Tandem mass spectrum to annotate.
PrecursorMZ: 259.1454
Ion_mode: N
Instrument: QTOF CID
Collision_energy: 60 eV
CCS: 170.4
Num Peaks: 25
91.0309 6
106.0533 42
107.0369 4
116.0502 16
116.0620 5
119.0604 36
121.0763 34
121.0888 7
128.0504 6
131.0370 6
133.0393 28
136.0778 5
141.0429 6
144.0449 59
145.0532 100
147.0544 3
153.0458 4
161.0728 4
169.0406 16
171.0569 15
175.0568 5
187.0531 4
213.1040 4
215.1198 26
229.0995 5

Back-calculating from [M-H]-, 259.1454 + 1.0073 yields a neutral mass of 260.1527 Da.
10 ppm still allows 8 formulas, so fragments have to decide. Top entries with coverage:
C15H20N2O2 +0.8 ppm, 92%
C8H20N8S -1.9 ppm, 47%
C12H21FN2O3 -3.6 ppm, 36%
C10H21ClN6 +4.1 ppm, 74%
C8H17FN8O +6.7 ppm, 92%
Result: C15H20N2O2 (+0.8 ppm, RDBE 7). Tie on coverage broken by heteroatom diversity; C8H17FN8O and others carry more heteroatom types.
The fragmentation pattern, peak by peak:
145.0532 C9H7NO-, loss of C6H12NO
144.0449 C9H6NO-, loss of C6H13NO
121.0763 C7H9N2-, loss of C8H10O2
119.0604 C7H7N2-, loss of C8H12O2
106.0533 C6H6N2-, loss of C9H13O2
Formula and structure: C15H20N2O2; CCC(C)(C)NC(=O)c1ccc2c(c1)CCC(=O)N2
